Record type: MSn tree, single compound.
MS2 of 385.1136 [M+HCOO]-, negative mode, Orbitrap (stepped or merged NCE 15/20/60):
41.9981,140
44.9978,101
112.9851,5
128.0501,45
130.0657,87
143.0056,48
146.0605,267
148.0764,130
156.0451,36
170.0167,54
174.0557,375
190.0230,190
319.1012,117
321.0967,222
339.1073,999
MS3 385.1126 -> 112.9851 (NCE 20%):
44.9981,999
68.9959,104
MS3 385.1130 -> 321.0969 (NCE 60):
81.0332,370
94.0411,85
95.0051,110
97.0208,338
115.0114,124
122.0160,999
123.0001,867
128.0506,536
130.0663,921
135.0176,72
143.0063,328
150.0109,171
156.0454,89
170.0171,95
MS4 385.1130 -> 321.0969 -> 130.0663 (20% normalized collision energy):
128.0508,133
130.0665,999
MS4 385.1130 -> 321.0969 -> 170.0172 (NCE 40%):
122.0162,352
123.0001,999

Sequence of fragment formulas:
C16H16F3N4O4- -(CH4O3)-> C15H12F3N4O- -(C6H4F3N3O)-> C9H8N-
C16H16F3N4O4- -(CH4O3)-> C15H12F3N4O- -(C9H10FN)-> C6H2F2N3O-
- Assigned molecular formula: C15H15F3N4O2
- SMILES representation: O=C(Nc1cnn(CC(F)(F)F)c1)NC1c2ccccc2CC1O
